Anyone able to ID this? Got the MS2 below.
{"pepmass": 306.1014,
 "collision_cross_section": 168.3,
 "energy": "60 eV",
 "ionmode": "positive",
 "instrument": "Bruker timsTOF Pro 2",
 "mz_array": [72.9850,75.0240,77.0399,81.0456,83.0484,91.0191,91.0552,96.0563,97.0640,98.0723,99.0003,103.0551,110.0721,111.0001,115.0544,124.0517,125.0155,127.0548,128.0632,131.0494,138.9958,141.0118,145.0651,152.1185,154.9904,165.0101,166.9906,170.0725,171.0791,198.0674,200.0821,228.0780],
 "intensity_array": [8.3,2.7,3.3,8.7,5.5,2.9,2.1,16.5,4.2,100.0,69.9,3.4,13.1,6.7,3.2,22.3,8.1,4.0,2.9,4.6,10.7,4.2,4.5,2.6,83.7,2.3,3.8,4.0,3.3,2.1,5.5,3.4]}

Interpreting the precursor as [M+H]+ gives M = 306.1014 - 1.0073, i.e. 305.0941 Da.
Even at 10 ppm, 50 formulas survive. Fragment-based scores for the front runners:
C11H17FN3O4P +0.2 ppm, 97%
C15H16ClN3O2 +3.3 ppm, 99%
C14H16N3O3P +3.9 ppm, 99%
C10H16FN5O3S -5.5 ppm, 99%
C11H20N3O3PS -7.1 ppm, 97%
Tie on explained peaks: C15H16ClN3O2 vs C14H16N3O3P. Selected C15H16ClN3O2 at +3.3 ppm, RDBE 9.
The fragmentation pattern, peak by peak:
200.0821 C11H10N3O+, loss of C4H7ClO
154.9904 C7H4ClO2+, loss of C8H13N3
138.9958 C7H4ClO+, loss of C8H13N3O
125.0155 C7H6Cl+, loss of C8H11N3O2; chlorobenzyl
111.0001 C6H4Cl+, loss of C9H13N3O2
99.0003 C5H4Cl+, loss of C10H13N3O2
98.0723 C4H8N3+, loss of C11H9ClO2
96.0563 C4H6N3+, loss of C11H11ClO2
81.0456 C4H5N2+, loss of C11H12ClNO2
Fragmentation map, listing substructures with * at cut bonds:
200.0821 *c1cccc(*)c1C(=O)Nc1nccn1C
154.9904 *Oc1cccc(Cl)c1C(*)=O
111.0001 *c1cccc(Cl)c1*
98.0723 *Nc1nccn1C
Assigned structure Cn1ccnc1NC(=O)c1c(Cl)cccc1OCC1CC1; molecular formula C15H16ClN3O2.
